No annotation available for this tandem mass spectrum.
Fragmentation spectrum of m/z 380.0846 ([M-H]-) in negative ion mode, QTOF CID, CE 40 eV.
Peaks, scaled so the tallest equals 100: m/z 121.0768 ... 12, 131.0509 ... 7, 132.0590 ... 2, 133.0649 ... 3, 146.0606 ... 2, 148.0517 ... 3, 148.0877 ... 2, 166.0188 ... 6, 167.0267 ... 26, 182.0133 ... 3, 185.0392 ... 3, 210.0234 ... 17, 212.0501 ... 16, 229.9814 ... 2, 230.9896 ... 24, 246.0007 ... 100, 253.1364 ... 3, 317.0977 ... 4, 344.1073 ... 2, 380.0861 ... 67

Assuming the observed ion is [M-H]-, M is 380.0846 + 1.0073 = 381.0919 Da.
With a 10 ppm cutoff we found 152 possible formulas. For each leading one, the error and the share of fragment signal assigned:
C17H20ClN3O3S +1.3 ppm, 100%
C14H21ClFN3O4S -1.7 ppm, 100%
C15H19N5O3S2 -2.8 ppm, 99%
Result: C17H20ClN3O3S (+1.3 ppm, RDBE 9). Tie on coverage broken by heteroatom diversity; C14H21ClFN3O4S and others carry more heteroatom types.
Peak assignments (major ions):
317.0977 C16H17N2O3S-, loss of CH2ClN
246.0007 C9H9ClNO3S-, loss of C8H10N2
230.9896 C9H8ClO3S-, loss of C8H11N3
212.0501 C8H10N3O2S-, loss of C9H9ClO
210.0234 C9H8NO3S-, loss of C8H11ClN2
185.0392 C7H9N2O2S-, loss of C10H10ClNO
167.0267 C9H8ClO-, loss of C8H11N3O2S
131.0509 C9H7O-, loss of C8H12ClN3O2S
121.0768 C7H9N2-, loss of C10H10ClNO3S
Substructures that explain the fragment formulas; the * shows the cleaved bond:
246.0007 *NS(=O)(=O)c1cc(Cl)c2c(c1)CC(C)O2
230.9896 *S(=O)(=O)c1cc(Cl)c2c(c1)CC(C)O2
212.0501 *S(=O)(=O)NCC1CCn2ccnc2C1
210.0234 *NS(=O)(=O)c1cc(*)c2c(c1)CC(C)O2
The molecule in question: 7-chloro-N-({5H,6H,7H,8H-imidazo[1,2-a]pyridin-7-yl}methyl)-2-methyl-2,3-dihydro-1-benzofuran-5-sulfonamide (C17H20ClN3O3S), SMILES CC1Cc2cc(S(=O)(=O)NCC3CCn4ccnc4C3)cc(Cl)c2O1.
